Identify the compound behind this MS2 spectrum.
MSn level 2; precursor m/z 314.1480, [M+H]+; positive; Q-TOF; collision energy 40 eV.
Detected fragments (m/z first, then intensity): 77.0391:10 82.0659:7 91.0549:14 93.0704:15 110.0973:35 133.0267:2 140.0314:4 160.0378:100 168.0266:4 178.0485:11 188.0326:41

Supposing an [M+H]+ ion, M works out to 314.1480 - 1.0073 = 313.1407 Da.
formula_candidates=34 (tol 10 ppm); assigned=C15H18F3N3O; error=+1.7 ppm; rdbe=7
Subformula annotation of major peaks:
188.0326 C8H5F3NO+, loss of C7H14N2
168.0266 C8H4F2NO+, loss of C7H15FN2
160.0378 C7H5F3N+, loss of C8H14N2O
110.0973 C7H12N+, loss of C8H7F3N2O
93.0704 C7H9+, loss of C8H10F3N3O
82.0659 C5H8N+, loss of C10H11F3N2O
77.0391 C6H5+, loss of C9H14F3N3O
Fragment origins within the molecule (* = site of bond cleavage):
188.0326 *C(=O)Cc1cccc(C(F)(F)F)n1
160.0378 *Cc1cccc(C(F)(F)F)n1
110.0973 *C1CC(N)C12CCC2
93.0704 *C1CC(*)C12CCC2
We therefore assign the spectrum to C1(N)CC(NC(=O)Cc2cccc(C(F)(F)F)n2)C12CCC2, a compound of formula C15H18F3N3O.
